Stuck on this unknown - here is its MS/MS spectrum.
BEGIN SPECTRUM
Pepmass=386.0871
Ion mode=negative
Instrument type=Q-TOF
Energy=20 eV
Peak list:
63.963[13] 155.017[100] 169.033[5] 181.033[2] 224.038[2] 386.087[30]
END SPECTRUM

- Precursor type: [M-H]-
- Theoretical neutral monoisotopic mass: 387.0941
- Composition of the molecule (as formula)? C20H18FNO4S
- Functional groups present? amide, sulfone, benzene ring, furan, aryl fluoride
- SMILES: c1(-c2ccccc2F)ccc(C(=O)NCCS(=O)(=O)Cc2ccccc2)o1
